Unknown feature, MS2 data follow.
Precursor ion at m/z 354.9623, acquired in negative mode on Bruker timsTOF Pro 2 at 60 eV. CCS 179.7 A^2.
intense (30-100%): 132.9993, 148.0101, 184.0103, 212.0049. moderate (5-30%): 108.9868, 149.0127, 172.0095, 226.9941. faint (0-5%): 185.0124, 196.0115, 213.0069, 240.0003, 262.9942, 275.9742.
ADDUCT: [M-H]-
FORMULA: C13H9ClN2O4S2
SMILES: CS(=O)(=O)c1ccc2nc(NC(=O)c3ccc(Cl)o3)sc2c1
